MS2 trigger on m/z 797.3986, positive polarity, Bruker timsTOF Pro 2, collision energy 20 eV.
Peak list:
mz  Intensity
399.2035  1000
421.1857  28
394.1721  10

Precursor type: [2M+H]+
Which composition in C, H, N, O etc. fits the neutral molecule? C21H26N4O4
Elemental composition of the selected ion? C42H53N8O8+
